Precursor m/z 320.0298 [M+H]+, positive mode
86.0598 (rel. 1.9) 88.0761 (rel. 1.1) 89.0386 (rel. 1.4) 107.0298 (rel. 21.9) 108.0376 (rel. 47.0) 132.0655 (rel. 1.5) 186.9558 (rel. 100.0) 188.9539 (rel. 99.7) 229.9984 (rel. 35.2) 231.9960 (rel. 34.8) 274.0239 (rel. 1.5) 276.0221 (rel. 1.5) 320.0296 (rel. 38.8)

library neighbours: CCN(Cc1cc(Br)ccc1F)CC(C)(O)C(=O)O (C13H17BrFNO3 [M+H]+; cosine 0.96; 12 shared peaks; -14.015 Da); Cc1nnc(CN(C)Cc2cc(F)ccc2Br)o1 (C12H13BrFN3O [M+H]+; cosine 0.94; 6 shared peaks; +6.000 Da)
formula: C12H15BrFNO3
groups: carboxylic acid; alcohol; tertiary amine; benzene ring; aryl fluoride; aryl bromide
smiles: CN(Cc1cc(Br)ccc1F)CC(C)(O)C(=O)O
instrument: Bruker timsTOF Pro 2
collision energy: stepped 20/40/60 eV
ccs: 159.7
